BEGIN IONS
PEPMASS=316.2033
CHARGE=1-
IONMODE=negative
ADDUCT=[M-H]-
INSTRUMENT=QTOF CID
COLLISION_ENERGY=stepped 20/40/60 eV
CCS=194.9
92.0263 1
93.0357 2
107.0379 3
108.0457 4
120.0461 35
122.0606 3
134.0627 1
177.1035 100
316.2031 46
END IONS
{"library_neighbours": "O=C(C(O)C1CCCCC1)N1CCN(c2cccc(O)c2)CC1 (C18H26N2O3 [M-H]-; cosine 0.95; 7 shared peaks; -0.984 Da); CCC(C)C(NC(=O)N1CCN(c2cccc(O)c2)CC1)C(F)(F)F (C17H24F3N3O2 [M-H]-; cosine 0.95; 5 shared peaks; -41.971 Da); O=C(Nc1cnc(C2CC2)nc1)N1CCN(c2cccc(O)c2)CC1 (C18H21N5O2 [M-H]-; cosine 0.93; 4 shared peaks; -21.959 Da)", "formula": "C18H27N3O2", "fragments": "177.1035 C10H13N2O-, 120.0461 C7H6NO-, 108.0457 C6H6NO-", "rdbe": "7", "smiles": "CC1(C)CCCC1NC(=O)N1CCN(c2cccc(O)c2)CC1"}
